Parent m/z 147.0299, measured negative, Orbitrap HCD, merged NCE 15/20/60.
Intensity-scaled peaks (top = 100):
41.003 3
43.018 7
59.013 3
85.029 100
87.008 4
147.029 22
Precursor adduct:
[M-H]-
Formula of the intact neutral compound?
C5H8O5
Interpreted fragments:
87.008 C3H3O3-; 85.029 C4H5O2-; 59.013 C2H3O2-; 43.018 C2H3O-; 41.003 C2HO-
Identify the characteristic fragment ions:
59.013 = acetate or sugar cross-ring ion
Class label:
Organic acids and derivatives > Hydroxy acids and derivatives
SMILES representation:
O=C(O)CC(O)CC(=O)O
Compound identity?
3-HYDROXYGLUTARIC ACID
Typical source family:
Hominidae
